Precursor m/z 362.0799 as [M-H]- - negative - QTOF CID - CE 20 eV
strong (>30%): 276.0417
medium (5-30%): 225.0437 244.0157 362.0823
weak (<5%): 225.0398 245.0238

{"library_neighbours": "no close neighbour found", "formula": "C18H18ClNO5", "smiles": "COc1cccc(Cl)c1C(=O)Nc1ccc(OCCCC(=O)O)cc1", "name": "4-[4-(2-chloro-6-methoxybenzamido)phenoxy]butanoic acid"}
